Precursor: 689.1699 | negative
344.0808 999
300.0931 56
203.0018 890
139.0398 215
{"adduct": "[2M-H]-", "formula": "C14H19NO7S", "precursor_ion": "C28H37N2O14S2-", "fragments": "344.0808 C14H18NO7S-; 203.0018 C7H7O5S-; 139.0398 C7H7O3-", "smiles": "O=C(O)C1(C)CCCCN1S(=O)(=O)c1cc(C(=O)OC)c(C)o1", "instrument": "Bruker timsTOF Pro 2", "collision_energy": "40 eV", "ccs": "236.2"}
